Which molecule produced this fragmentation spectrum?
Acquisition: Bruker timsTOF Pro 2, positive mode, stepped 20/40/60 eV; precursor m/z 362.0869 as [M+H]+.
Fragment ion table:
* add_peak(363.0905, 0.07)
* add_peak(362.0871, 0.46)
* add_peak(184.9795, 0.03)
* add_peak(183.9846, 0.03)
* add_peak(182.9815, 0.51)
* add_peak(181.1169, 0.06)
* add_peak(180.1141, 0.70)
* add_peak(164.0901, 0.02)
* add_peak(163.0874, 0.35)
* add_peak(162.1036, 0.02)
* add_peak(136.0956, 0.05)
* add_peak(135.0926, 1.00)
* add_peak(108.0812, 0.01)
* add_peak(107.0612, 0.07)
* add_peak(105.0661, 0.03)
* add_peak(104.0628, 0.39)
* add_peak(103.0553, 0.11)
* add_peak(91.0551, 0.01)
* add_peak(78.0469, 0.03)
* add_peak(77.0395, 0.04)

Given [M+H]+, one obtains M = 362.0869 - 1.0073 = 361.0796 Da.
The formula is C17H20BrN3O (+1.8 ppm, RDBE 9).
Can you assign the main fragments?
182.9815 C8H8Br+, loss of C9H13N3O
180.1141 C9H14N3O+, loss of C8H7Br
163.0874 C9H11N2O+, loss of C8H10BrN
135.0926 C8H11N2+, loss of C9H10BrNO
107.0612 C6H7N2+, loss of C11H14BrNO
104.0628 C8H8+, loss of C9H13BrN3O
103.0553 C8H7+, loss of C9H14BrN3O
Which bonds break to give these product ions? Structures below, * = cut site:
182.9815 *C(C)c1ccccc1Br
180.1141 *NC(=O)Cc1n[nH]c2c1CCCC2
163.0874 *C(=O)Cc1n[nH]c2c1CCCC2
135.0926 *Cc1n[nH]c2c1CCCC2
Top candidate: N-[1-(2-bromophenyl)ethyl]-2-(4,5,6,7-tetrahydro-1H-indazol-3-yl)acetamide, C17H20BrN3O, SMILES CC(NC(=O)Cc1n[nH]c2c1CCCC2)c1ccccc1Br
